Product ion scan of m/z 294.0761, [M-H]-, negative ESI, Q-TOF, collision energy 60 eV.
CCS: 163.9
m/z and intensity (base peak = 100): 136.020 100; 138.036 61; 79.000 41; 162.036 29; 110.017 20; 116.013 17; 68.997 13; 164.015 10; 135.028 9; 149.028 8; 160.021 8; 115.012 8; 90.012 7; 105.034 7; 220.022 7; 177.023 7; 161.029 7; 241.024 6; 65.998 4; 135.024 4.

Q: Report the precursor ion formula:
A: C12H12F4NO3-
Q: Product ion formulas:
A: 164.015 C8H3FNO2-; 162.036 C9H5FNO-; 138.036 C7H5FNO-; 136.020 C7H3FNO-; 135.028 C5H5F2O2-; 110.017 C6H3FO-; 79.000 C2HF2O-; 68.997 CF3-
Q: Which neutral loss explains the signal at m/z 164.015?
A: C4H9F3O
Q: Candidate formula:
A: C12H13F4NO3
Q: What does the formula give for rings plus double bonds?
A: 5
Q: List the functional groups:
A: amide; methoxy; benzene ring; trifluoromethyl; aryl fluoride
Q: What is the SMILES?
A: COc1ccc(CNC(=O)COCC(F)(F)F)cc1F
